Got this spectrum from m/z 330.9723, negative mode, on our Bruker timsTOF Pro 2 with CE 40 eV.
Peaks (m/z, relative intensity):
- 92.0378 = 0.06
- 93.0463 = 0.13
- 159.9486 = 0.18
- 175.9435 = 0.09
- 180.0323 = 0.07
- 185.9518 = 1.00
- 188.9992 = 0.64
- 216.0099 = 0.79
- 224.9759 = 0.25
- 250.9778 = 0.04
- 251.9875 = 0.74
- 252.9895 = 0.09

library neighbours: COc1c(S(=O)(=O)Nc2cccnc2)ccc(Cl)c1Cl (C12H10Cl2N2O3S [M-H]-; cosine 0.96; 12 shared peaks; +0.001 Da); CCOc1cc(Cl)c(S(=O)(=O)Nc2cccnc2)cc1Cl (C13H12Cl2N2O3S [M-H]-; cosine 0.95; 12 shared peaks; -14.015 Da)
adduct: [M-H]-
formula: C12H10Cl2N2O3S
name: 2,5-dichloro-4-methoxy-N-(pyridin-3-yl)benzene-1-sulfonamide
smiles: S(=O)(=O)(Nc1cccnc1)c1cc(Cl)c(OC)cc1Cl
